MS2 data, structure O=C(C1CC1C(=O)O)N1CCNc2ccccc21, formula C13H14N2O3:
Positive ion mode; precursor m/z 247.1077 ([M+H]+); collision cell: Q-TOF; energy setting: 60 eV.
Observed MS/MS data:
[92.050 100.0](C6H6N+)  [133.076 96.4](C8H9N2+)  [91.054 42.6](C7H7+)  [107.062 38.9](C6H7N2+)  [118.052 19.5](C7H6N2+)  [93.058 17.0](C6H7N+)  [65.039 16.5]  [157.077 16.5](C10H9N2+)
CCS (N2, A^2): 154.9
